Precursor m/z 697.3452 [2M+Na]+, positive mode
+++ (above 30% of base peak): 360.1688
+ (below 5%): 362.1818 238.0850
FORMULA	C20H23N3O2
PRECURSOR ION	C40H46N6NaO4+
FRAGMENTS	360.1688 C20H23N3NaO2+
SMILES	CN(Cc1ccccn1)C(=O)C1CCCCN1C(=O)c1ccccc1
INSTRUMENT	Bruker timsTOF Pro 2
COLLISION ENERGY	stepped 20/40/60 eV
CCS	250.6
